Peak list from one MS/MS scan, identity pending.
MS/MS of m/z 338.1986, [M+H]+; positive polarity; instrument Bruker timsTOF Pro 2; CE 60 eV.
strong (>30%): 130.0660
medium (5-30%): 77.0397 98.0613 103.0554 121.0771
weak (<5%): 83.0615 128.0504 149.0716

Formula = C19H23N5O
Smiles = CN1C(=O)CC(CNCc2cccc3cc[nH]c23)C1c1nccn1C
Name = (4S,5R)-4-({[(1H-indol-7-yl)methyl]amino}methyl)-1-methyl-5-(1-methyl-1H-imidazol-2-yl)pyrrolidin-2-one
